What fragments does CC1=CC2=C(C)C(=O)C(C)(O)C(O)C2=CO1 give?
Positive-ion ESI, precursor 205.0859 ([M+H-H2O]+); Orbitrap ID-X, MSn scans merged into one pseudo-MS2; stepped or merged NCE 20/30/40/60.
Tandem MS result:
tall, over 30% | 177.091 [C11H13O2+] / 163.075 [C10H11O2+]
medium, 5 to 30% | 205.086 [C12H13O3+] / 162.068 [C10H10O2+] / 161.060 [C10H9O2+] / 149.096 [C10H13O+] / 148.052 [C9H8O2+] / 135.080 [C9H11O+] / 91.054 [C7H7+]
